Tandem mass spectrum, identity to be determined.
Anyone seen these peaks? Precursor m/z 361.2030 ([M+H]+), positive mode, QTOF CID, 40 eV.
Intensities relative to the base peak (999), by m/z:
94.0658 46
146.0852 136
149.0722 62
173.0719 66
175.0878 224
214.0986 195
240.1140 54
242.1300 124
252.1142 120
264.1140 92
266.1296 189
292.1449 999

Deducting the [M+H]+ adduct from the precursor gives 361.2030 - 1.0073 = 360.1957 Da.
Entry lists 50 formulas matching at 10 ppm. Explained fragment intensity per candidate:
C14H26ClFN8 +1.2 ppm, 100%
C22H24N4O +2.0 ppm, 100%
C12H30F2N6S2 +4.4 ppm, 77%
C17H24F4N4 +5.6 ppm, 88%
C15H21FN10 +6.3 ppm, 85%
Rather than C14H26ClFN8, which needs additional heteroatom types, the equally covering C22H24N4O is selected (+2.0 ppm, RDBE 13).
Can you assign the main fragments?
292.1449 C18H18N3O+, loss of C4H7N
266.1296 C16H16N3O+, loss of C6H9N
252.1142 C15H14N3O+, loss of C7H11N
242.1300 C14H16N3O+, loss of C8H9N
214.0986 C12H12N3O+, loss of C10H13N
175.0878 C10H11N2O+, loss of C12H14N2
146.0852 C9H10N2+, loss of C13H15N2O
The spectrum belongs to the C22H24N4O compound O=C(c1ccc(N2CCC(N3CC=CC3)C2)nc1)N1CCc2ccccc21.
